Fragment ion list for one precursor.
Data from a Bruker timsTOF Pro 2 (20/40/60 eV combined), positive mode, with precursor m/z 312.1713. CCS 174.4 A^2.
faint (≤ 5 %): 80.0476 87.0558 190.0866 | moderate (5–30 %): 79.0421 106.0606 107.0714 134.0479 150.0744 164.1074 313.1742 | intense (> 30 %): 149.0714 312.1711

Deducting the [M+H]+ adduct from the precursor gives 312.1713 - 1.0073 = 311.1640 Da.
26 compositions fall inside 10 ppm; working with C18H21N3O2 (+2.1 ppm; RDBE 10).
Annotated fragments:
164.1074 C10H14NO+, loss of C8H8N2O
149.0714 C8H9N2O+, loss of C10H13NO
134.0479 C7H6N2O+, loss of C11H16NO
107.0714 C7H9N+, loss of C11H13N2O2
79.0421 C5H5N+, loss of C13H17N2O2
With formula C18H21N3O2, the structure that explains the spectrum is CC(NC(=O)N1CCOCC1c1ccccc1)c1cccnc1.
